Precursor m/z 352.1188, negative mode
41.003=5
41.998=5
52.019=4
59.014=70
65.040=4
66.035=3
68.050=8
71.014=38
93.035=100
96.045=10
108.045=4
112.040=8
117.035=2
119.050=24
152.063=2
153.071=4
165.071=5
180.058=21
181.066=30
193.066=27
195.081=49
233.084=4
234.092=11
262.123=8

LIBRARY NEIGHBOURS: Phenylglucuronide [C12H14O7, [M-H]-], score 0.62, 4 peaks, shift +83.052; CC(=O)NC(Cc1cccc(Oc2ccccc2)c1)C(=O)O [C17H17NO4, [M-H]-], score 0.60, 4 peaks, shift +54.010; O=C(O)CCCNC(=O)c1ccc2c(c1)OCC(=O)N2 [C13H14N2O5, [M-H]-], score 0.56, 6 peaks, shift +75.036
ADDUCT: [M-H]-
NEUTRAL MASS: 353.1263
FORMULA: C20H19NO5
GROUPS: carboxylic acid; primary amine; benzene ring
SMILES: NC(CC1c2ccccc2Oc2ccccc21)(C(=O)O)C1CC1C(=O)O
INSTRUMENT: Orbitrap ID-X
COLLISION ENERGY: NCE 60
